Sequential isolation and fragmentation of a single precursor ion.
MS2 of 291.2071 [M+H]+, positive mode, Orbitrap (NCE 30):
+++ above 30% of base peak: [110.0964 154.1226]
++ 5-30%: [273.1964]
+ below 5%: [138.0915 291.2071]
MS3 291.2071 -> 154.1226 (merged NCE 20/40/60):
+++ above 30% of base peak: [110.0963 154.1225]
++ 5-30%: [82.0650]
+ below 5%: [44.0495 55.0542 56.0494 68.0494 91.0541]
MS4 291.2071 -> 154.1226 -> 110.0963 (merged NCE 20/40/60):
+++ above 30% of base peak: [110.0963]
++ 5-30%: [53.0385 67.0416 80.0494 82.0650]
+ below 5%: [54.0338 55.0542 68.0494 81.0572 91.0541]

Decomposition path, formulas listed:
C17H27N2O2+ -(C8H11NO)-> C9H16NO+ -(C2H4O)-> C7H12N+
{"formula": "C17H26N2O2", "smiles": "CCc1ccc(O)c(NC(=O)CC(C)C2CCCNC2)c1", "name": "N-(5-ethyl-2-hydroxyphenyl)-3-(piperidin-3-yl)butanamide"}
